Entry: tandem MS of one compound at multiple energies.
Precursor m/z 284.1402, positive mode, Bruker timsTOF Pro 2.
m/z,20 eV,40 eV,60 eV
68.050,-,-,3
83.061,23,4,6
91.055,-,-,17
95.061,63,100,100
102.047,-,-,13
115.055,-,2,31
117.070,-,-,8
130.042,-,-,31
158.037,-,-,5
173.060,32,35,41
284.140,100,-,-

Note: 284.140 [C16H18N3O2+] is the top peak at low CE, replaced by 95.061 [C5H7N2+] once the energy is high.
Determine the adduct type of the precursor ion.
[M+H]+
Major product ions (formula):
173.060 C11H9O2+; 115.055 C9H7+; 102.047 C8H6+; 95.061 C5H7N2+; 91.055 C7H7+; 83.061 C4H7N2+
Neutral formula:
C16H17N3O2
Best-matching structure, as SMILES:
c1(C(=O)NCc2ccnn2C)coc2ccc(CC)cc12
Which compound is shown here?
5-ethyl-N-[(1-methyl-1H-pyrazol-5-yl)methyl]-1-benzofuran-3-carboxamide
